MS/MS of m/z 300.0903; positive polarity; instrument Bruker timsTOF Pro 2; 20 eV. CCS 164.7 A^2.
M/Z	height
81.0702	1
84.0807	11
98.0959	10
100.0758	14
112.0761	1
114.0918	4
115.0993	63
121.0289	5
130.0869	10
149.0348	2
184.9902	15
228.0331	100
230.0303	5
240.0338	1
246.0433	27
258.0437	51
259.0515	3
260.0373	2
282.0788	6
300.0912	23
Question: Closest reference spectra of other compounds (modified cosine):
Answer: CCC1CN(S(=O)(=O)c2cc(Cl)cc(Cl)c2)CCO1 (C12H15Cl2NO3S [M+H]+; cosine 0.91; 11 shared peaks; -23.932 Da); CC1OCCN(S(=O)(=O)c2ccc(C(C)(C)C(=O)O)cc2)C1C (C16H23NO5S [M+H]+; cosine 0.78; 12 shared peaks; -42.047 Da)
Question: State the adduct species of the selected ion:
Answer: [M+H]+
Question: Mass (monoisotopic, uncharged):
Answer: 299.0827
Question: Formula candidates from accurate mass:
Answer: C13H17NO5S (+0.9 ppm), C11H20ClFNO3P (-7.7 ppm), C11H16F3NO3S (+9.1 ppm), C13H18ClN3OS (-9.7 ppm); 40 CHNOPSFCl formulas within 10 ppm
Question: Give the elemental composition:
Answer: C13H17NO5S
Question: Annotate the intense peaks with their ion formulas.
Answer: 258.0437 C10H12NO5S+; 228.0331 C9H10NO4S+; 115.0993 C6H13NO+
Question: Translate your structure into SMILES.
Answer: CCC1CN(S(=O)(=O)c2cccc(C(=O)O)c2)CCO1
